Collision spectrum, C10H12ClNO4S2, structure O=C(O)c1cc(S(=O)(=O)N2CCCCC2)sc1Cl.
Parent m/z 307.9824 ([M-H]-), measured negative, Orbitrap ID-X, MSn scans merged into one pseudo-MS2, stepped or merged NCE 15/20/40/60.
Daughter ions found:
+++ > 30 %: 114.941 / 228.016 / 80.980 / 79.973. ++ 5–30 %: 263.991 / 63.962 / 164.054 / 148.044 / 64.970 / 200.030. + ≤ 5 %: 120.999.
